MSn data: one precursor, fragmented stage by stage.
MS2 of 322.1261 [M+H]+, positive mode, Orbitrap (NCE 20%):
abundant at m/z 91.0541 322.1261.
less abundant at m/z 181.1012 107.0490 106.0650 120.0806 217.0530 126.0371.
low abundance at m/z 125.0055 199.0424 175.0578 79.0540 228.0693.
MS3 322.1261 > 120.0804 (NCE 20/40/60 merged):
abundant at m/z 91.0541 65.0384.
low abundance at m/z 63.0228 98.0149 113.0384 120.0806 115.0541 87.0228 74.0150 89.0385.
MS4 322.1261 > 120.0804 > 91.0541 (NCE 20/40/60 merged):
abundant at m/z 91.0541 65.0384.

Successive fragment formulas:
C20H20NOS+ -(C12H10OS)-> C8H10N+ -(CH3N)-> C7H7+
1. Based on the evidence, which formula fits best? C20H19NOS
2. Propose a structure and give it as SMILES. O=C(Cc1cccs1)N(Cc1ccccc1)Cc1ccccc1
